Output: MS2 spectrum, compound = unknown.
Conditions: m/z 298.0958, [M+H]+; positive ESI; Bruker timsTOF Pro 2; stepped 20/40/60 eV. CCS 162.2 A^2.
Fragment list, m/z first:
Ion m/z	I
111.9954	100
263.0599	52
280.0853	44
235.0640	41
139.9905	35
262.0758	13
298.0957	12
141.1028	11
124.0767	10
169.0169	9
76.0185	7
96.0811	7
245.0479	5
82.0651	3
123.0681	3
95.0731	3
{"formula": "C13H16ClN3O3", "smiles": "NC(=O)CC1(O)CCCN(C(=O)c2ccc(Cl)cn2)C1"}
